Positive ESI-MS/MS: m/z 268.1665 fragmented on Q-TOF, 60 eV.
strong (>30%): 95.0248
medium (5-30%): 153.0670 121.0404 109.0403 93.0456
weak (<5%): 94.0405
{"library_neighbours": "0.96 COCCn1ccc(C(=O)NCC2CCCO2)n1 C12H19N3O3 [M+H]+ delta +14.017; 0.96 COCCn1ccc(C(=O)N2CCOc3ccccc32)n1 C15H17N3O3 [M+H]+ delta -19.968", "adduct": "[M+H]+", "candidate_formulas": "C11H26NO4P (-2.7 ppm), C13H21N3O3 (+3.5 ppm), C13H21F4N (-6.7 ppm), C10H25N3O3S (-9.1 ppm); 10 CHNOPSFCl formulas within 10 ppm", "formula": "C13H21N3O3", "smiles": "COCCn1ccc(C(=O)N2CCOCC(C)C2)n1"}
